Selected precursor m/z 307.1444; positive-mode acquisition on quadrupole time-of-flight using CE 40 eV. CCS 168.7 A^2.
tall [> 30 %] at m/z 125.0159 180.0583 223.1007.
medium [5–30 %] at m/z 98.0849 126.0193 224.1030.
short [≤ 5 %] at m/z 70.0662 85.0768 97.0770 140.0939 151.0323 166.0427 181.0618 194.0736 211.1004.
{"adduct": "[M+H]+", "formula": "C14H19ClN6", "name": "1-[(3-chlorophenyl)methyl]-4-[(2-methyl-2H-1,2,3,4-tetrazol-5-yl)methyl]piperazine", "smiles": "Cn1nnc(CN2CCN(Cc3cccc(Cl)c3)CC2)n1"}
